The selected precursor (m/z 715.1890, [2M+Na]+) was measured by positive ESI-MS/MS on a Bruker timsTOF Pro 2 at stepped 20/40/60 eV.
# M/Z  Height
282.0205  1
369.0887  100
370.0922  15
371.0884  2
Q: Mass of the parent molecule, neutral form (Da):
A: 346.0987
Q: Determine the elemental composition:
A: C17H18N2O4S
Q: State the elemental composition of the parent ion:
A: C34H36N4NaO8S2+
